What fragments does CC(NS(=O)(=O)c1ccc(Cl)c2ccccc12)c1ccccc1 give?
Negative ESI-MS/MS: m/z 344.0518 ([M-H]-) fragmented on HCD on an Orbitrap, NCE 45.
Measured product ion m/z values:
picco 63.9622 int. 0.86 "O2S-"
picco 118.0663 int. 0.93 "C8H8N-"
picco 224.9786 int. 1.00 "C10H6ClO2S-"
